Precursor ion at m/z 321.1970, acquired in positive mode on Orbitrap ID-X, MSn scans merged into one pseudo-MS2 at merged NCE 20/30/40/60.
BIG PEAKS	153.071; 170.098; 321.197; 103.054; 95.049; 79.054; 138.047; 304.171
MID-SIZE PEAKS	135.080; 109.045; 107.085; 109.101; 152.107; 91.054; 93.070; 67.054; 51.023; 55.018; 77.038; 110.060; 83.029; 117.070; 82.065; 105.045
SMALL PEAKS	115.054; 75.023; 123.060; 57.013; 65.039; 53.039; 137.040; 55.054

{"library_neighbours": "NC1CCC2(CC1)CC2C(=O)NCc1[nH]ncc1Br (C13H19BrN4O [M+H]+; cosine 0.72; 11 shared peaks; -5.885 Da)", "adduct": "[M+H]+", "formula": "C18H25FN2O2", "smiles": "c1(F)ccc(OC)c(CCNC(=O)C2CC23CCC(N)CC3)c1"}
